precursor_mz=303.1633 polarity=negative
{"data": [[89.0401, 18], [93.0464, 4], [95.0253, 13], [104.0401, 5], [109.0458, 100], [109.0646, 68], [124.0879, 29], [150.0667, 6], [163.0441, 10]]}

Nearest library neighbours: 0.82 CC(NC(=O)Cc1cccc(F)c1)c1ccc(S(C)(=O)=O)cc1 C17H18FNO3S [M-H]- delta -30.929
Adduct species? [M-H]-
Q: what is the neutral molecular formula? C16H21FN4O
Label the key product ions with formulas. 150.0667 C7H8N3O-; 124.0879 C6H10N3-; 109.0458 C7H6F-; 89.0401 C7H5-
Identify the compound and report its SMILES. CCc1nn(C)cc1NC(=O)NC(C)c1ccc(C)c(F)c1
Instrument: Bruker timsTOF Pro 2
Energy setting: 40 eV
CCS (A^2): 181.5
